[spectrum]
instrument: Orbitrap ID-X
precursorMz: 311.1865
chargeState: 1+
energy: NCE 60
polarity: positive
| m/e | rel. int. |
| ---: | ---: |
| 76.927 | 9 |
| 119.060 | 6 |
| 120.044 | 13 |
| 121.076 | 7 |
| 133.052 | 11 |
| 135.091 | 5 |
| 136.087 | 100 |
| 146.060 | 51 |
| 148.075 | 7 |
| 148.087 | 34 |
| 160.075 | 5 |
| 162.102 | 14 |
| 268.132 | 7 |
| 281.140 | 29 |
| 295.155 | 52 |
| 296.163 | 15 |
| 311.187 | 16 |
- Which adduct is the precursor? [M+H]+
- Formula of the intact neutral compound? C18H22N4O
- Which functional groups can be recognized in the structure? methoxy; aniline nitrogen; benzene ring; piperazine; pyrimidine
- Give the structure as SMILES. C1CC1c1nccc(N2CCN(c3ccccc3OC)CC2)n1
